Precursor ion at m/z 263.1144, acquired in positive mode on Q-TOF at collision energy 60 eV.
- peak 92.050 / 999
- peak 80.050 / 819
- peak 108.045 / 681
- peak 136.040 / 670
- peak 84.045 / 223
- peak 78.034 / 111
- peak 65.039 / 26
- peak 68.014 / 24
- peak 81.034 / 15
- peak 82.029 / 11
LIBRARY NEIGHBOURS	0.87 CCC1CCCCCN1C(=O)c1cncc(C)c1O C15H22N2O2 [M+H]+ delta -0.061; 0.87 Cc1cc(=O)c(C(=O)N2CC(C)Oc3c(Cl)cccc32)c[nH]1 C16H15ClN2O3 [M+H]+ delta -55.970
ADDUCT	[M+H]+
NEUTRAL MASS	262.1066
CANDIDATE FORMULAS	C12H14N4O3 (+2.0 ppm), C6H16F2N4O5 (-6.7 ppm), C10H11FN8 (-7.4 ppm); 16 CHNOPSFCl formulas within 10 ppm
FORMULA	C12H14N4O3
SMILES	Cc1nc(CN(C)C(=O)c2cncc(C)c2O)no1
